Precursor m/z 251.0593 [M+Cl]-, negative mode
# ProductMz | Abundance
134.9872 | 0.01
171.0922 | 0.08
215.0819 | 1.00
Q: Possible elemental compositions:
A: C12H12N2O2 (+0.1 ppm), C9H16ClF3 (+2.9 ppm), C7H13ClN6 (+4.1 ppm), C7H15F3N2S (-4.2 ppm)
Q: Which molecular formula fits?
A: C12H12N2O2
Q: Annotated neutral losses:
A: ClH (hydrogen chloride) to 215.0819
Q: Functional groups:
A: carboxylic acid; benzene ring; imidazole
Q: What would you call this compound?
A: 5-ethyl-2-phenyl-1H-imidazole-4-carboxylic acid
Q: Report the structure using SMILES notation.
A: CCc1[nH]c(-c2ccccc2)nc1C(=O)O
Q: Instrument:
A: Orbitrap ID-X
Q: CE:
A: NCE 15%
